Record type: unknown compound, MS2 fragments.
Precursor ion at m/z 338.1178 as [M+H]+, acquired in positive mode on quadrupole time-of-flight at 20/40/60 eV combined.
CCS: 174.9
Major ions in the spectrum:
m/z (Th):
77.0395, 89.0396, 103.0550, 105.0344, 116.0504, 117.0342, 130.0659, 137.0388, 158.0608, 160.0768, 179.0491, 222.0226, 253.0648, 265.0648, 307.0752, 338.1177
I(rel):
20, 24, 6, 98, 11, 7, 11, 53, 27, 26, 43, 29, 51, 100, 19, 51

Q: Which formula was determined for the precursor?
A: C15H20N3O4S+
Q: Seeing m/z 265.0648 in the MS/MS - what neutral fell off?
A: C3H7NO
Q: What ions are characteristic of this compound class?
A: 77.0395 = phenyl
Q: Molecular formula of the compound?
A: C15H19N3O4S
Q: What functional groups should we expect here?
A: amide; sulfonamide; benzene ring
Q: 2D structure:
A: CNC(=O)CCN(C)S(=O)(=O)c1nc(C)oc1-c1ccccc1
